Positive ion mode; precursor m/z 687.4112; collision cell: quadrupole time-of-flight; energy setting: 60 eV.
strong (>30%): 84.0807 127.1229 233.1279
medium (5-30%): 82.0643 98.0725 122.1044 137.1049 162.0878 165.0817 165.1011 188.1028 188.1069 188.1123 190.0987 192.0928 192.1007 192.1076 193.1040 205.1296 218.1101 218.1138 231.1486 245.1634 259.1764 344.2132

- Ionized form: [2M+H]+
- Give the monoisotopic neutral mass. 343.2008
- Which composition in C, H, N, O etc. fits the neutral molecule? C18H25N5O2
- Degree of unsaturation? 9
- Give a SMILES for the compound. CCOc1ccc(NC(=O)c2nnn(C3CCNCC3)c2C)cc1C
